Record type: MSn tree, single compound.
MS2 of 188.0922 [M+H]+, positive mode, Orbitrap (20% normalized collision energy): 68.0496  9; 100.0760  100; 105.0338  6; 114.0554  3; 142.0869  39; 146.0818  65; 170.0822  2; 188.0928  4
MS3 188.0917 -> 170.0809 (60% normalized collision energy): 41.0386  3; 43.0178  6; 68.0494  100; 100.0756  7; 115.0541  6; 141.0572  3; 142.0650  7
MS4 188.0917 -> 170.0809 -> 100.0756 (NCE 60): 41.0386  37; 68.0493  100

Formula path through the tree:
C8H14NO4+ -(H2O)-> C8H12NO3+ -(C3H2O2)-> C5H10NO+
formula	C8H13NO4
smiles	COC1CC(C(=O)O)N(C(C)=O)C1
